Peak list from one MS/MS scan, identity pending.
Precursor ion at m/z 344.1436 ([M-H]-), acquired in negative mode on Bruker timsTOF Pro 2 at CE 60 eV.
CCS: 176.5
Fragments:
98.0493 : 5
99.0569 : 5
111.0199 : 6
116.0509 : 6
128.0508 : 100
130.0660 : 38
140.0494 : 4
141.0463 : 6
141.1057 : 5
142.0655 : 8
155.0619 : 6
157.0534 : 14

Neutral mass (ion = [M-H]-): 344.1436 + 1.0073 = 345.1509 Da.
Taking C18H23N3O2S from the 58 candidates at 10 ppm (-0.6 ppm error, RDBE 9).
The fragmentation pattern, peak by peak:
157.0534 C10H7NO-, loss of C8H15N2OS
155.0619 C10H7N2-, loss of C8H15NO2S
141.0463 C9H5N2-, loss of C9H17NO2S
130.0660 C9H8N-, loss of C9H14N2O2S
128.0508 C9H6N-, loss of C9H16N2O2S
116.0509 C8H6N-, loss of C10H16N2O2S
Best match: 3-[2-(1H-indol-3-yl)acetyl]-N-methyl-N-(propan-2-yl)-1,3-thiazolidine-4-carboxamide (C18H23N3O2S), SMILES CC(C)N(C)C(=O)C1CSCN1C(=O)Cc1c[nH]c2ccccc12
